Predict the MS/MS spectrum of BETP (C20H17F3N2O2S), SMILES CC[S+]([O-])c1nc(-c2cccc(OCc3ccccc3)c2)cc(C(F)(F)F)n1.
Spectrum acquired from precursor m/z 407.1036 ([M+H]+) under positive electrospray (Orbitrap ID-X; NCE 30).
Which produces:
- strong, >30%: 91.054 [C7H7+]
- medium, 5-30%: 379.072 [C18H14F3N2O2S+]
- weak, <5%: 151.057
